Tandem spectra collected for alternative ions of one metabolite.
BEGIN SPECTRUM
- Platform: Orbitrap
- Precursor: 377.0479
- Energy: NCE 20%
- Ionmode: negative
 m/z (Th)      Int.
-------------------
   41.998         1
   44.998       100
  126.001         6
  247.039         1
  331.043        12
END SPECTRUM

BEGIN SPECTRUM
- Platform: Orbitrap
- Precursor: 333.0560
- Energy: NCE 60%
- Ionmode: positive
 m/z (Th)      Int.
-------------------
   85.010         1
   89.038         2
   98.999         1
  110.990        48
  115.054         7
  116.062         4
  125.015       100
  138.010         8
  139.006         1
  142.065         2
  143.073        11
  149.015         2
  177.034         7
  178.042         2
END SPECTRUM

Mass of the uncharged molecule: 332.0497 from 377.0479 as [M+HCOO]-, 332.0487 from 333.0560 as [M+H]+.
Empirical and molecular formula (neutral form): C15H13ClN4OS. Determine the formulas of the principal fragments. from the [M+H]+ precursor, 125.015 C7H6Cl+, 110.990 C5H3OS+. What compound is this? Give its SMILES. c1csc(C(=O)NCc2cn(Cc3ccccc3Cl)nn2)c1.
